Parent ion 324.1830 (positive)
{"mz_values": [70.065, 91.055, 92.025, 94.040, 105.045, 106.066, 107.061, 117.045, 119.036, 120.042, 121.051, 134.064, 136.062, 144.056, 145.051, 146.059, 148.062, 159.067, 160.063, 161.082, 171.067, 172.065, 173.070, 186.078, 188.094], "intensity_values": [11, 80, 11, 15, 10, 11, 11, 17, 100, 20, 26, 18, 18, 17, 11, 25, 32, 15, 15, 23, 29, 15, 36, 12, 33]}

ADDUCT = [M+H]+
NEUTRAL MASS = 323.1746
CANDIDATE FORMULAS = C15H30FNOS2 (+1.4 ppm), C18H21N5O (+3.4 ppm), C12H23F2N5O3 (-3.6 ppm), C16H31Cl2NO (-7.9 ppm); 20 CHNOPSFCl formulas within 10 ppm
FORMULA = C18H21N5O
DIAGNOSTIC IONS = 136.062 = protonated adenine; 91.055 = benzyl/tropylium
GROUPS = benzene ring; pyrrolidine; imidazole; pyrimidine
SMILES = c1ccc(CCCOC2CCN(c3ncnc4nc[nH]c34)C2)cc1
INSTRUMENT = Bruker timsTOF Pro 2
COLLISION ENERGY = 60 eV
CCS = 171.8
